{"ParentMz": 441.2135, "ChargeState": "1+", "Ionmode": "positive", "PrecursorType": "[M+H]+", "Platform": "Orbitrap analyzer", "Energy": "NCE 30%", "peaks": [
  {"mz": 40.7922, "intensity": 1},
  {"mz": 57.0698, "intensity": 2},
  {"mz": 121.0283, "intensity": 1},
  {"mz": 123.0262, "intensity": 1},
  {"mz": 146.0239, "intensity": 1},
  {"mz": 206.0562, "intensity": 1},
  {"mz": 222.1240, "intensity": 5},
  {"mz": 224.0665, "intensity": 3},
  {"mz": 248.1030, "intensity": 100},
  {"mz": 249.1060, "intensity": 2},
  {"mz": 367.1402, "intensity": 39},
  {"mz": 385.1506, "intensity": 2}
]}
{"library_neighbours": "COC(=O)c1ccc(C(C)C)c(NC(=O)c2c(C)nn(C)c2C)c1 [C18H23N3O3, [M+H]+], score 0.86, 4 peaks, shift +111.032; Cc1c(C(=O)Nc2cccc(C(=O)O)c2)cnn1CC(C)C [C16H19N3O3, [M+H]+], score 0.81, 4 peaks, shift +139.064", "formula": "C23H28N4O5", "precursor_ion": "C23H29N4O5+", "fragments": "367.1402 C19H19N4O4+, 248.1030 C12H14N3O3+, 222.1240 C11H16N3O2+", "rdbe": "12", "smiles": "CCCCOC(=O)c1ccc(NC(=O)c2cc3c(=O)n(C)c(=O)n(C)c3n2CCC)cc1"}
